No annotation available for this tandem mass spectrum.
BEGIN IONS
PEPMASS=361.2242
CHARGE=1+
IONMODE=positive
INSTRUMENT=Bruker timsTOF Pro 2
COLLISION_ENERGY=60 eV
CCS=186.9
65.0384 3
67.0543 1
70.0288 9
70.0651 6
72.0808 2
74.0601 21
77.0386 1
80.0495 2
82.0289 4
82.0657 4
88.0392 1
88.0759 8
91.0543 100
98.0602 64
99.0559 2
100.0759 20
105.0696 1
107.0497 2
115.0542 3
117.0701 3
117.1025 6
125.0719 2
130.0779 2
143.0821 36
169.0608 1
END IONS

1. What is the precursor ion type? [M+H]+
2. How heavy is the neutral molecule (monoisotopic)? 360.2161
3. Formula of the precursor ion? C19H29N4O3+
4. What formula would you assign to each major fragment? 143.0821 C6H11N2O2+; 117.1025 C5H13N2O+; 100.0759 C5H10NO+; 98.0602 C5H8NO+; 91.0543 C7H7+; 88.0759 C4H10NO+; 74.0601 C3H8NO+; 70.0288 C3H4NO+
5. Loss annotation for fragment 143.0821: C13H18N2O
6. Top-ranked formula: C19H28N4O3
7. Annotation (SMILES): c1cccc(C2(CNC(=O)N3CCOC(CNC(=O)NC)C3)CCC2)c1
